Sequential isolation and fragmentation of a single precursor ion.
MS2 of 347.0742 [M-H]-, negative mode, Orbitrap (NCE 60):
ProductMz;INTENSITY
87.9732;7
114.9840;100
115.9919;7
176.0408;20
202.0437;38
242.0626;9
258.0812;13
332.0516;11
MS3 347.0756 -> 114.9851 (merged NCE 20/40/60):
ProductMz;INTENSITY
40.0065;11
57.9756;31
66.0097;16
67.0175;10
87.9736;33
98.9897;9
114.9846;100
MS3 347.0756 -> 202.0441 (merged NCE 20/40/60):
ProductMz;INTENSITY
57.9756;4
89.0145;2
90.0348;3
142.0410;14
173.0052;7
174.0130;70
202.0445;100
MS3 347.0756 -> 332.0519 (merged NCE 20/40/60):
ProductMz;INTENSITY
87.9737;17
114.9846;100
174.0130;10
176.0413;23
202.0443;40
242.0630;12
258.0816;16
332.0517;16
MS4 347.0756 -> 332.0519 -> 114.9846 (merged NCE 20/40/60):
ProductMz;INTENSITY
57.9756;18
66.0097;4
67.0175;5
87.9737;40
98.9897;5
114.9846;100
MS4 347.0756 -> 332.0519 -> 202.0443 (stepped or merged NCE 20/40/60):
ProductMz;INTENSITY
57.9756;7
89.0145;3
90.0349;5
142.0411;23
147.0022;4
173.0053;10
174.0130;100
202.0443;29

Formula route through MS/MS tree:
C14H15N6OS2- -(C12H14N3S)-> C2HN3OS-
C14H15N6OS2- -(C4H7N3OS)-> C10H8N3S-
C14H15N6OS2- -(CH3)-> C13H12N6OS2- -(C11H11N3S)-> C2HN3OS-
C14H15N6OS2- -(CH3)-> C13H12N6OS2- -(C3H4N3OS)-> C10H8N3S-
{"formula": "C14H16N6OS2", "smiles": "C[S+]([O-])c1nncn1Cc1nc(N)c2c3c(sc2n1)CCCC3"}
